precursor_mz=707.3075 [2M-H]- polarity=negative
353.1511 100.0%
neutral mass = 354.1580
formula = C20H22N2O4
precursor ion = C40H43N4O8-
instrument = Bruker timsTOF Pro 2
collision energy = 20 eV
ccs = 263.4
